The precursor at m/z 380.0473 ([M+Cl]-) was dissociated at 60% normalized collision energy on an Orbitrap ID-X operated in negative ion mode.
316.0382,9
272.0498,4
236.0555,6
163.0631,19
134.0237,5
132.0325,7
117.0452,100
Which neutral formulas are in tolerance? C11H22Cl2N3O3P (+0.9 ppm), C16H15N3O4S (-1.2 ppm), C10H18Cl2FN5O3 (+2.4 ppm), C9H17F6N3S2 (+3.2 ppm), C13H16FN3O5S (-4.6 ppm); 46 CHNOPSFCl formulas within 5 ppm
Proposed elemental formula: C16H15N3O4S
Note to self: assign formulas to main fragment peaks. 272.0498 C13H10N3O2S-, 117.0452 C7H5N2-
Inferred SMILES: CCOC(=O)c1ccc(NS(=O)(=O)c2c[nH]c3ncccc23)cc1
